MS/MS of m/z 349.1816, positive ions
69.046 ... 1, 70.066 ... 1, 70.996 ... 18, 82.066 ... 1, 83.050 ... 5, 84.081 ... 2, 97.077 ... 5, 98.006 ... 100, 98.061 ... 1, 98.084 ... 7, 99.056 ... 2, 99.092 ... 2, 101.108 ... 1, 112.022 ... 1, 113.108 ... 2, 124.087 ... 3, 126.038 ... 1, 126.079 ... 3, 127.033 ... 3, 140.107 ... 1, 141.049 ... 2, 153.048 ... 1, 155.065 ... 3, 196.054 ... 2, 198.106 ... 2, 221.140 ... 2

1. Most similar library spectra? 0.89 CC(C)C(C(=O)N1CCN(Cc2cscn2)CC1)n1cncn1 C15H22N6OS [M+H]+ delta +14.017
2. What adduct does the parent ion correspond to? [M+H]+
3. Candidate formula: C16H24N6OS
4. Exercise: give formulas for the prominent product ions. 98.084 C5H10N2+; 98.006 C4H4NS+; 83.050 C5H7O+
5. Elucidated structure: CC(C)C(C(=O)N1CCCN(Cc2cscn2)CC1)n1cncn1
6. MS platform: Bruker timsTOF Pro 2
7. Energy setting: 60 eV
8. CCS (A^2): 177.6
